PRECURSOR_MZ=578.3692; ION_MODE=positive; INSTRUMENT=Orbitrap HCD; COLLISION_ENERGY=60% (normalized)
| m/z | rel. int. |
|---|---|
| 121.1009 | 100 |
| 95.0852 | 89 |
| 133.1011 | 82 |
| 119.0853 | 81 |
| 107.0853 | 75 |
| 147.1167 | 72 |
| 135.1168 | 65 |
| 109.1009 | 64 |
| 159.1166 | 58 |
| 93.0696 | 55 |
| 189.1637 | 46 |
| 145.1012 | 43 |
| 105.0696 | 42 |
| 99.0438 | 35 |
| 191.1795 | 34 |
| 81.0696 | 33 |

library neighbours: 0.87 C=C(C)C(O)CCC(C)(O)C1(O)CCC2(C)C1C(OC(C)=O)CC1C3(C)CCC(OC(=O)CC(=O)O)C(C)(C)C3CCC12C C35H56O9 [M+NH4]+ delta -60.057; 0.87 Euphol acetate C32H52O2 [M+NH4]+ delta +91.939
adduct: [M+NH4]+
neutral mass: 560.3349
formula: C32H48O8
fragments: 147.1167 C11H15+, 135.1168 C10H15+, 133.1011 C10H13+, 121.1009 C9H13+, 119.0853 C9H11+, 109.1009 C8H13+, 107.0853 C8H11+, 95.0852 C7H11+
class: Lipids and lipid-like molecules > Prenol lipids > Triterpenoids
smiles: CC(=O)OC1CC2C3(C)CCC(OC(=O)CC(=O)O)C(C)(C)C3CCC2(C)C2(C)CCC(C3(C)CCC(=O)O3)C12
